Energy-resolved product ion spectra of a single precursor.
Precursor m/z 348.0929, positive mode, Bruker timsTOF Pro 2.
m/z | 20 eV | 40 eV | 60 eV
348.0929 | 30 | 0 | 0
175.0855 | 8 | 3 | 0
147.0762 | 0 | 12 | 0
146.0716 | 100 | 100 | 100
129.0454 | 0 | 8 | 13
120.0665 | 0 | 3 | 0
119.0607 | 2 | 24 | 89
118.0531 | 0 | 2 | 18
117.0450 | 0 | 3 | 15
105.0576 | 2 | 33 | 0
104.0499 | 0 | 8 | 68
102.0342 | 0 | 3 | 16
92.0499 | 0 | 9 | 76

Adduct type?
[M+H]+
Annotate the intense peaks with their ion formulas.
104.0499 C7H6N+, 102.0342 C7H4N+
State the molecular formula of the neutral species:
C15H14FN5O2S
SMILES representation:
Cc1ccc(-n2cnnn2)cc1NS(=O)(=O)c1cccc(F)c1C
Q: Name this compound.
3-fluoro-2-methyl-N-[2-methyl-5-(1H-1,2,3,4-tetrazol-1-yl)phenyl]benzene-1-sulfonamide
